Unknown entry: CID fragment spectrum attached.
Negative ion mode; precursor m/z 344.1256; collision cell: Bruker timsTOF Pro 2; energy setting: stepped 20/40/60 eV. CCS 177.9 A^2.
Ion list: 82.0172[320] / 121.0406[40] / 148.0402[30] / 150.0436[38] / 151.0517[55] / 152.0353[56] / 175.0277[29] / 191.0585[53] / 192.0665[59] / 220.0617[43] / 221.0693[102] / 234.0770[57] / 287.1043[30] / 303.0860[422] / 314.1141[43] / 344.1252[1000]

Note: [M-H]- assumed; M = 344.1256 + 1.0073 = 345.1329 Da.
Tolerance 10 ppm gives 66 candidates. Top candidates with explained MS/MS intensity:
C10H19N9O3S -0.8 ppm, 100%
C17H19N3O5 +1.2 ppm, 100%
C12H20ClN7O3 +3.7 ppm, 100%
Rather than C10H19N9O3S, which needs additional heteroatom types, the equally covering C17H19N3O5 is selected (+1.2 ppm, RDBE 10).
Annotated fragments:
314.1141 C16H16N3O4-, loss of formaldehyde (CH2O)
303.0860 C14H13N3O5-, loss of C3H5
234.0770 C12H12NO4-, loss of C5H6N2O
221.0693 C11H11NO4-, loss of C6H7N2O
192.0665 C10H10NO3-, loss of C7H8N2O2
191.0585 C10H9NO3-, loss of C7H9N2O2
152.0353 C7H6NO3-, loss of C10H12N2O2
151.0517 C7H7N2O2-, loss of C10H11NO3
82.0172 C3H2N2O-, loss of C14H16NO4
Substructures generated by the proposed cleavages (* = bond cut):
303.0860 *Oc1cccc(C(=O)NC2COCC2Oc2cn[nH]c2)c1O*
234.0770 *OCC(*)NC(=O)c1cccc2c1OCCCO2
192.0665 *NC(=O)c1cccc2c1OCCCO2
191.0585 *NC(=O)c1cccc2c1OCCCO2
These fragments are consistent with N-[(3S,4S)-4-(1H-pyrazol-4-yloxy)oxolan-3-yl]-3,4-dihydro-2H-1,5-benzodioxepine-6-carboxamide, C17H19N3O5 (O=C(NC1COCC1Oc1cn[nH]c1)c1cccc2c1OCCCO2).
